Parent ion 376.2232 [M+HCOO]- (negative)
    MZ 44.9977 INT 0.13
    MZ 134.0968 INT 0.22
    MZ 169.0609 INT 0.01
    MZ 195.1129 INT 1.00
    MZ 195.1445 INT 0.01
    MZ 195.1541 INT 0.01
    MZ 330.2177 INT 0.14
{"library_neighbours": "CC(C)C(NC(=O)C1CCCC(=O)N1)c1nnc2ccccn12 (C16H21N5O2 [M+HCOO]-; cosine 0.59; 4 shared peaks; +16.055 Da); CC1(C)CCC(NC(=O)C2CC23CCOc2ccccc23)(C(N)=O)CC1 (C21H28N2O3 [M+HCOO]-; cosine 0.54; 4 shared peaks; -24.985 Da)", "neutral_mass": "331.2260", "formula": "C19H29N3O2", "rdbe": "7", "groups": "amide; tertiary amine; benzene ring; pyrrolidine", "smiles": "CC(C)c1ccc(NC(=O)CCC(=O)NCCN2CCCC2)cc1", "name": "N~1~-(4-isopropylphenyl)-N~4~-[2-(1-pyrrolidinyl)ethyl]succinamide", "instrument": "Orbitrap ID-X", "collision_energy": "NCE 20"}
